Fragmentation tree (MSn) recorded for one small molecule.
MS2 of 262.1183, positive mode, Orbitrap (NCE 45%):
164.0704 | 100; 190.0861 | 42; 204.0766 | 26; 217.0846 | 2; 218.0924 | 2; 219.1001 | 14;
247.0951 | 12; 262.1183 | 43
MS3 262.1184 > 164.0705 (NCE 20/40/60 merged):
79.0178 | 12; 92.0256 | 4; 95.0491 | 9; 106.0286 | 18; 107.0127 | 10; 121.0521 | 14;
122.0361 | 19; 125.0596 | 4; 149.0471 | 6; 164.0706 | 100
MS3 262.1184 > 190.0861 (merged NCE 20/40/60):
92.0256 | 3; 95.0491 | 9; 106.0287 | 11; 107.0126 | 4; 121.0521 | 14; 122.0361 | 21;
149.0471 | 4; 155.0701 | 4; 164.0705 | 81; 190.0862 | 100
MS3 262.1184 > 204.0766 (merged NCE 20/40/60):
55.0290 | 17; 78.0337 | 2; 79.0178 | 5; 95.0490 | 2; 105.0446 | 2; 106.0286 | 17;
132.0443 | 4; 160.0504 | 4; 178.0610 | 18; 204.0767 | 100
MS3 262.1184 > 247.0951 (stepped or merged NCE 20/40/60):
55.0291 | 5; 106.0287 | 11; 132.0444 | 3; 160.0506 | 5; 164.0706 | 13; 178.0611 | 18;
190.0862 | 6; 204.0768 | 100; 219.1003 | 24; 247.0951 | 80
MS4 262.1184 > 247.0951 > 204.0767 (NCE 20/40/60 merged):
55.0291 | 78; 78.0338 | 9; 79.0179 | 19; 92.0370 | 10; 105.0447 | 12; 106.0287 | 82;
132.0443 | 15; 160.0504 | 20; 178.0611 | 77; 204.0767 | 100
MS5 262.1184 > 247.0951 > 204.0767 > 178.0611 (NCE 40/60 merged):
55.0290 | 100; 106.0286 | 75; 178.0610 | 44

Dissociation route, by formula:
C13H16N3O3+ -(C3H6O)-> C10H10N3O2+
C13H16N3O3+ -(CH3)-> C12H13N3O3+ -(C2H3O)-> C10H10N3O2+ -(C2H2)-> C8H8N3O2+
- Note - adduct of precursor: [M+H]+
- Which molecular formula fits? C13H15N3O3
- Output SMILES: COc1cc(OC)cc(-c2nnc3n2CCOC3)c1
